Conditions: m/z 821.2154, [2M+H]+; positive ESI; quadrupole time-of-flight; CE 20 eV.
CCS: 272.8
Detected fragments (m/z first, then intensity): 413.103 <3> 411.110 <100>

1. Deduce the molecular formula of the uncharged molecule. C22H19ClN2O4
2. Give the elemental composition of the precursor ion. C44H39Cl2N4O8+
3. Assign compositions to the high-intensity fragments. 411.110 C22H20ClN2O4+
